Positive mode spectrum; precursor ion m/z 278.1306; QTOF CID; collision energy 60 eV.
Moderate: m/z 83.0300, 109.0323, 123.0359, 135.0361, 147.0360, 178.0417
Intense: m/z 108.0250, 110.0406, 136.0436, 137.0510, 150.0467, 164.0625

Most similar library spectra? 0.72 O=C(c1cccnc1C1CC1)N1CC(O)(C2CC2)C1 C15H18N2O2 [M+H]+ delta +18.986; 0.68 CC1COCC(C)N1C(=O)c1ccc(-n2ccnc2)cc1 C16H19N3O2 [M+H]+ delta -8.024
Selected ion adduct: [M+H]+
Exact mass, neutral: 277.1227
Neutral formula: C14H16FN3O2
List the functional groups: amide; benzene ring; imidazole; aryl fluoride
Any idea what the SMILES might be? CC(C)C1(C(=O)Nc2nc3ccc(F)cc3[nH]2)COC1
